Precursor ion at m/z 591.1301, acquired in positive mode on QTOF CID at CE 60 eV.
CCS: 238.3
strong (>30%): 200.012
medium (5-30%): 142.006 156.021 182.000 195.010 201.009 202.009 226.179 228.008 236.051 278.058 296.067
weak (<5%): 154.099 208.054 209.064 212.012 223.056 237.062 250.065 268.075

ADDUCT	[2M+H]+
NEUTRAL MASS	295.0611
FORMULA	C14H14ClNO4
GROUPS	carboxylic acid, amide, benzene ring, aryl chloride
NAME	2-[2-chloro-4-(cyclopent-3-ene-1-amido)phenoxy]acetic acid
SMILES	O=C(O)COc1ccc(NC(=O)C2CC=CC2)cc1Cl
